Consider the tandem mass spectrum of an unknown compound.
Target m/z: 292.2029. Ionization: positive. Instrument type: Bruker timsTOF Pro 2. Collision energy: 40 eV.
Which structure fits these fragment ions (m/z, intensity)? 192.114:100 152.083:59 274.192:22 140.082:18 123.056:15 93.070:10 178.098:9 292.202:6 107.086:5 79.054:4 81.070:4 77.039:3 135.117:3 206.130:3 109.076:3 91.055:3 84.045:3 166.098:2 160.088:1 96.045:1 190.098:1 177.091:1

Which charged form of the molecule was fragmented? [M+H]+. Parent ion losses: H2O (water) to 274.192. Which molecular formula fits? C16H25N3O2. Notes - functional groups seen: alcohol; methoxy; aniline nitrogen; pyrrolidine; pyrimidine. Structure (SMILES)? COc1cc(C)nc(N2CCCC2C2CCCCC2O)n1.
